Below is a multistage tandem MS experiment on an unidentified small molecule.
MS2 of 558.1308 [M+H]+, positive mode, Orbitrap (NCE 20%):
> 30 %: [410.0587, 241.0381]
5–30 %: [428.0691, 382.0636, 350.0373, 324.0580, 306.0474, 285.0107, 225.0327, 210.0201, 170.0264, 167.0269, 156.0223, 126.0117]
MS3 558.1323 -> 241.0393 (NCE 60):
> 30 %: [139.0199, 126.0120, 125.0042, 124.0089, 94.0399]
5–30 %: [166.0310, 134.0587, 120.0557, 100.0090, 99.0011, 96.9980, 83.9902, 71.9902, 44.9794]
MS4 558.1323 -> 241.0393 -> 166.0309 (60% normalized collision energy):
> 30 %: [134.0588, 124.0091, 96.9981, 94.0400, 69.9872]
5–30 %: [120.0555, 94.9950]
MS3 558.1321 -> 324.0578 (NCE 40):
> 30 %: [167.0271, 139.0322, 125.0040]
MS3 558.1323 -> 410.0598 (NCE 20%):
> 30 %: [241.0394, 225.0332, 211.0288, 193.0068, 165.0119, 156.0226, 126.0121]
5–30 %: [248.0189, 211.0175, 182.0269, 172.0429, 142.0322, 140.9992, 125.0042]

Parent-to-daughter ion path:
C21H28N5O9S2+ -(C13H19NO6S)-> C8H9N4O3S+ -(C2H3O3)-> C6H6N4S+
C21H28N5O9S2+ -(C6H12O4)-> C15H16N5O5S2+
What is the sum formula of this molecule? C21H27N5O9S2. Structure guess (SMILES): COCC1=C(C(=O)OC(C)OC(=O)OC(C)C)N2C(=O)C(NC(=O)C(=NOC)c3csc(N)n3)C2SC1. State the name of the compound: cefpodoxime proxetil.
